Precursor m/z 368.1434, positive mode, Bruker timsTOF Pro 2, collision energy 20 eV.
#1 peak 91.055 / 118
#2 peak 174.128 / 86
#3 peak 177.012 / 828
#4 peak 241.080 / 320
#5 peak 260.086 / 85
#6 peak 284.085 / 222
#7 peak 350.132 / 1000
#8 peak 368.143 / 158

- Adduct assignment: [M+H]+
- What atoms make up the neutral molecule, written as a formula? C20H21N3O2S
- Fragmentation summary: 350.132 C20H20N3OS+, 284.085 C15H14N3OS+, 177.012 C8H5N2OS+, 174.128 C12H16N+, 91.055 C7H7+
- Which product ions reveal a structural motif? 91.055 = benzyl/tropylium
- SMILES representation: O=C(c1ccc(-c2cc[nH]n2)s1)N(Cc1ccccc1)CC1(CO)CC1
